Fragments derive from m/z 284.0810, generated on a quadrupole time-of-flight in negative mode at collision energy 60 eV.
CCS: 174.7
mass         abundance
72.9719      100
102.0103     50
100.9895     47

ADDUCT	[M-H]-
FORMULA	C12H16ClN3O3
SMILES	CCn1ncc(Cl)c1C(=O)NC1(CC(=O)O)CCC1
